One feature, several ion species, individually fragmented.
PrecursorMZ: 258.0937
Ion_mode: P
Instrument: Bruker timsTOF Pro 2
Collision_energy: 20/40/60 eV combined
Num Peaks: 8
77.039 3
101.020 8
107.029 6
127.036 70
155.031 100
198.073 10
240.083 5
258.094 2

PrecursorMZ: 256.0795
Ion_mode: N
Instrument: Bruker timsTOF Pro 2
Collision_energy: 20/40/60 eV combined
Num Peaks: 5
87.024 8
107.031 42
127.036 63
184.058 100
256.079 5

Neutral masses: 257.0864 from 258.0937 as [M+H]+, 257.0868 from 256.0795 as [M-H]-.
Formula:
C12H13F2NO3
Main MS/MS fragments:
from the [M-H]- precursor, 184.058 C9H8F2NO-, 127.036 C7H5F2-, 107.031 C7H4F-, 87.024 C7H3-
Can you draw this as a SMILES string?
CN(CCC(=O)O)C(=O)c1ccc(C(F)F)cc1
